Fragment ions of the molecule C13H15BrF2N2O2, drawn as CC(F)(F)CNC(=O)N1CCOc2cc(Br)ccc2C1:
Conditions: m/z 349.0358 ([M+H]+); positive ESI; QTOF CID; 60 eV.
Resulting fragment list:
Medium	74.0042, 78.0470, 82.0290 [C4H4NO+], 92.0619 [C7H8+], 97.0759 [C5H9N2+], 102.0351 [C4H5FNO+], 105.0703 [C8H9+], 119.0494 [C8H7O+], 125.0713 [C6H9N2O+], 131.0503, 132.0566 [C9H8O+], 133.0648 [C9H9O+], 134.0628, 154.9499, 165.0841 [C6H11F2N2O+], 184.9610
Strong	91.0546 [C7H7+], 120.0571 [C8H8O+], 145.0770 [C6H10FN2O+]
